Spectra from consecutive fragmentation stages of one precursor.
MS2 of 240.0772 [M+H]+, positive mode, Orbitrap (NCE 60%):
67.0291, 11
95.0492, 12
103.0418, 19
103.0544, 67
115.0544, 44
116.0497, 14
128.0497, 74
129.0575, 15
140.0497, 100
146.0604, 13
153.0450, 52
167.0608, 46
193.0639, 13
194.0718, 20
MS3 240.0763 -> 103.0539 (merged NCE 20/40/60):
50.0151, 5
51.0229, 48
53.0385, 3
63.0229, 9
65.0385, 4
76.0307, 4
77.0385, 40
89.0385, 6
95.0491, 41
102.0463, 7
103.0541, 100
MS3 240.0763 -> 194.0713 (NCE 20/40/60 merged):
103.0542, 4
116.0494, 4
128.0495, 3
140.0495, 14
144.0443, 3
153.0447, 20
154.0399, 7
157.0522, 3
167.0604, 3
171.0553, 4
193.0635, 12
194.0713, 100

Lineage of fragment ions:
C13H10N3O2+ -(CH2O2)-> C12H8N3+
{"formula": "C13H9N3O2", "smiles": "n1ccc(-c2ccccc2)n2nc(C(=O)O)cc12"}
